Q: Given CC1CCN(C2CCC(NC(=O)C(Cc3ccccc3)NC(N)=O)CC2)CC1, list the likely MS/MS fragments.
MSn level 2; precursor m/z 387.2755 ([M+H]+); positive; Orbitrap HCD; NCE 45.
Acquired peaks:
[81.0695, 18];[98.0960, 42];[100.1117, 43];[120.0804, 100];[146.0597, 6];[163.0863, 16];[180.1744, 7];[191.0813, 3];[197.2008, 13];[207.1852, 4];[245.1646, 12];[344.2694, 10]
